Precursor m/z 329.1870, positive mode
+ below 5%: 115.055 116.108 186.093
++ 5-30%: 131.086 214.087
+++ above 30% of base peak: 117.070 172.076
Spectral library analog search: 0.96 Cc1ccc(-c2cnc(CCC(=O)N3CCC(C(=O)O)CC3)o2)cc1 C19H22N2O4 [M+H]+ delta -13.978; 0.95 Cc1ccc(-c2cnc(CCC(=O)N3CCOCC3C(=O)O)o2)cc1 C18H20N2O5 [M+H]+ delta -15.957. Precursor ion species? [M+H]+. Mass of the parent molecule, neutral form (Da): 328.1787. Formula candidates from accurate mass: C19H24N2O3 (+3.1 ppm), C17H26F2N2S (+3.8 ppm), C24H24O (-9.1 ppm); 38 CHNOPSFCl formulas within 10 ppm. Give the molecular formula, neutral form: C19H24N2O3. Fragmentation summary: 214.087 C13H12NO2+; 186.093 C12H12NO+; 172.076 C11H10NO+. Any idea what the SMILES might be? Cc1ccc(-c2cnc(CCC(=O)N3CC(C)OCC3C)o2)cc1. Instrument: Bruker timsTOF Pro 2. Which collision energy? 40 eV.
